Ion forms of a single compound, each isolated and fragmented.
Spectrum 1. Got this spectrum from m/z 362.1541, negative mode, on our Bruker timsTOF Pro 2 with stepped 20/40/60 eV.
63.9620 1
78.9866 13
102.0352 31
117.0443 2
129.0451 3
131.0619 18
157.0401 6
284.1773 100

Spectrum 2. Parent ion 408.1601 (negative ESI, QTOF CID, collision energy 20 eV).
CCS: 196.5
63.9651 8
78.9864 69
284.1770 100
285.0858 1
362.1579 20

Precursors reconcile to 363.1614 from 362.1541 as [M-H]-, 363.1619 from 408.1601 as [M+HCOO]-.
Determine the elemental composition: C18H25N3O3S
Give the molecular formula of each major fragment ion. from the [M+HCOO]- precursor, 362.1579 C18H24N3O3S-, 284.1770 C17H22N3O-, 78.9864 CH3O2S-
Canonical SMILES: CS(=O)(=O)N(CC(=O)NC1CCCCCCC1)c1cccc(C#N)c1
